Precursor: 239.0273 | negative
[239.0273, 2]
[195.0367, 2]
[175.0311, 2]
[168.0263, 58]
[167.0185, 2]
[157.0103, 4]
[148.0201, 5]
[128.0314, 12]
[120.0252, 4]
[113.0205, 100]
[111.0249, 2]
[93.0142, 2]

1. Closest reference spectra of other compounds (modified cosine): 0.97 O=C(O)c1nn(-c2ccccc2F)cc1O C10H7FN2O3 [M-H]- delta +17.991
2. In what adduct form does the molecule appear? [M-H]-
3. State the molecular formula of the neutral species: C10H6F2N2O3
4. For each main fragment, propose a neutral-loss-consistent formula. 113.0205 C6H3F2-
5. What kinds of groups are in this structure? carboxylic acid; benzene ring; pyrazole; aryl fluoride
6. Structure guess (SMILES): O=C(O)c1nn(-c2ccc(F)cc2F)cc1O
7. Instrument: Orbitrap ID-X
8. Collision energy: NCE 30%
